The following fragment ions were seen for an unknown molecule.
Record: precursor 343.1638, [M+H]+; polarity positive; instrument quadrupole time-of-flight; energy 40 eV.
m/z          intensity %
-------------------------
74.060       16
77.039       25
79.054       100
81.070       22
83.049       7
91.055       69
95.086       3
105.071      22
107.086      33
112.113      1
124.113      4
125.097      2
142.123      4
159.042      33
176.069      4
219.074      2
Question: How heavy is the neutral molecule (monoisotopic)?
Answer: 342.1555
Question: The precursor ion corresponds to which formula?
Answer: C17H22F3N2O2+
Question: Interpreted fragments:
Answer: 159.042 C8H6F3+, 107.086 C8H11+, 91.055 C7H7+, 83.049 C5H7O+, 81.070 C6H9+, 79.054 C6H7+, 77.039 C6H5+, 74.060 C3H8NO+
Question: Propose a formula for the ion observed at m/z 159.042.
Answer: C8H6F3+
Question: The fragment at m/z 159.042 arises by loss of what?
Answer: C9H16N2O2
Question: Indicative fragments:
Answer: 91.055 = benzyl/tropylium; 77.039 = phenyl
Question: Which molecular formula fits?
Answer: C17H21F3N2O2
Question: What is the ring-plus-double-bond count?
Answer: 7
Question: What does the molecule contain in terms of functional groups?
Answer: urea; benzene ring; aryl fluoride
Question: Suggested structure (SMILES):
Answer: O=C(NCCc1cc(F)c(F)c(F)c1)NC1CCOC(C2CC2)C1
